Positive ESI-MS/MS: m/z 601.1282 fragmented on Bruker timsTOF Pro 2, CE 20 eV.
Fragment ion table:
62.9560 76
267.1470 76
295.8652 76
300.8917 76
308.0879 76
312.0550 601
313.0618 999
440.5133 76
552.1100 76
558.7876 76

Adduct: [2M+Na]+
Formula: C14H12FN3OS
Precursor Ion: C28H24F2N6NaO2S2+
